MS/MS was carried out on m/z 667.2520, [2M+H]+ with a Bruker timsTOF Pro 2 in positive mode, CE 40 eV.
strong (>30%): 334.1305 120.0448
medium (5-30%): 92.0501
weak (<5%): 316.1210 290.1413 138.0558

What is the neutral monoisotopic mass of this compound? 333.1226
Empirical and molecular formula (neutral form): C18H15N5O2
Inferred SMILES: c1ccc(-n2c(C)c[nH]c2=O)cc1-c1noc(-c2ncccc2C)n1
